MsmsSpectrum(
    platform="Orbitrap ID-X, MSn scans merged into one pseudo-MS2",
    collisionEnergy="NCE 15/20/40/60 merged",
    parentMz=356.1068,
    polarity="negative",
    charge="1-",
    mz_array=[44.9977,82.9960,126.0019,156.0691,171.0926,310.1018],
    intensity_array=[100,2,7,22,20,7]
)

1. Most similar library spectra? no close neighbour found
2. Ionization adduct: [M+HCOO]-
3. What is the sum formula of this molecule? C17H17N3OS
4. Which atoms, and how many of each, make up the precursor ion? C18H18N3O3S-
5. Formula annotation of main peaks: 310.1018 C17H16N3OS-, 171.0926 C11H11N2-, 126.0019 C5H4NOS-
6. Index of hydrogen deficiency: 11
7. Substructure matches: amide, benzene ring, thiophene, pyrazole
8. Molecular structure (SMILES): Cn1nccc1-c1ccc(CCNC(=O)c2ccsc2)cc1
